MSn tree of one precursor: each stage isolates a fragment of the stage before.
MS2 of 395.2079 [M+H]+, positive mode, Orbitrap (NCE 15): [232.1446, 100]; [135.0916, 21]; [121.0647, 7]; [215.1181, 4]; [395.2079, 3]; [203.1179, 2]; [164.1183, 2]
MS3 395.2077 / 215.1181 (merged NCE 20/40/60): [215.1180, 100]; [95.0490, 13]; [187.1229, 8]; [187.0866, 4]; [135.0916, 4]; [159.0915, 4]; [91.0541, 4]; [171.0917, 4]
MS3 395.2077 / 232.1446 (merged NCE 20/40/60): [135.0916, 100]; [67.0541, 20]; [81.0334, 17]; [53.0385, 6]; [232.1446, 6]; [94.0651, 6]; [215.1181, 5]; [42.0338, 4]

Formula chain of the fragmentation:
C22H27N4O3+, minus C9H12N2O2 gives C13H15N2O+
C22H27N4O3+, minus C9H9NO2 gives C13H18N3O+
1. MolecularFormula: C22H26N4O3
2. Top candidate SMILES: COc1ccc(CNC(=O)N(Cc2ccco2)Cc2nn(C)c3c2CCC3)cc1
